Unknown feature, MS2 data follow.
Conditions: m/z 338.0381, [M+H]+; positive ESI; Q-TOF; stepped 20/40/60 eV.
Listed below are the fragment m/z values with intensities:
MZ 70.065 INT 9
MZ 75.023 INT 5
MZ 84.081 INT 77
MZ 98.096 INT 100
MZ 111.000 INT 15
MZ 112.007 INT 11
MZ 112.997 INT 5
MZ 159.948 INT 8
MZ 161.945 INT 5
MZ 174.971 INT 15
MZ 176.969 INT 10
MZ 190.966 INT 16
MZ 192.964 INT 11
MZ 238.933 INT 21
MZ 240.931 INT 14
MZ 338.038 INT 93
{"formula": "C13H17Cl2NO3S", "smiles": "COc1cc(Cl)c(S(=O)(=O)N2CCCC(C)C2)cc1Cl"}
